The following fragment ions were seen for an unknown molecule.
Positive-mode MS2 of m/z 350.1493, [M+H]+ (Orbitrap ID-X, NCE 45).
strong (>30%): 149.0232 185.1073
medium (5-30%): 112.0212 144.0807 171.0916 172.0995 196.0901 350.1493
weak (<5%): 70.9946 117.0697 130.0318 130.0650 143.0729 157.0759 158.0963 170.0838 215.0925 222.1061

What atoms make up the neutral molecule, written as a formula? C20H19N3O3. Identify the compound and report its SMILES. c1cc(CCNC(=O)c2ccc3c(c2)OCO3)ccc1-c1ccnn1C.
